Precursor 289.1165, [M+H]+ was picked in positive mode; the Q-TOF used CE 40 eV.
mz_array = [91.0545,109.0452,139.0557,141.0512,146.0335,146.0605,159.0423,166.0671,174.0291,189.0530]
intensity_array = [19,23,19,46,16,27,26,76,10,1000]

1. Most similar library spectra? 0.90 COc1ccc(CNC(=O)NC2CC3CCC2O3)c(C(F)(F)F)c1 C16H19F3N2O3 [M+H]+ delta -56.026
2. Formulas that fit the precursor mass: C15H19ClF2O (-0.1 ppm), C16H17FN2S (-1.5 ppm), C13H15F3N2O2 (+2.3 ppm), C18H18ClF (+3.9 ppm); 32 CHNOPSFCl formulas within 10 ppm
3. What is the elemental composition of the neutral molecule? C13H15F3N2O2
4. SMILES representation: COc1ccc(CNC(=O)NC2CC2)c(C(F)(F)F)c1
